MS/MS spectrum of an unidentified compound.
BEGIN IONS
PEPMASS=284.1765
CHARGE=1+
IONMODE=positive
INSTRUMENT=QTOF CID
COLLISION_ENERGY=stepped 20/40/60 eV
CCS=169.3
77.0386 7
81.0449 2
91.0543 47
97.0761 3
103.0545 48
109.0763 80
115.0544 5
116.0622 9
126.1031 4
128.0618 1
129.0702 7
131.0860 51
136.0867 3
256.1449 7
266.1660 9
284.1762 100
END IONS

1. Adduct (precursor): [M+H]+
2. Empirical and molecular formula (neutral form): C17H21N3O
3. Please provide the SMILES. Cn1ccnc1CCNC(=O)C1(c2ccccc2)CCC1
4. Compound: N-[2-(1-methyl-1H-imidazol-2-yl)ethyl]-1-phenylcyclobutane-1-carboxamide
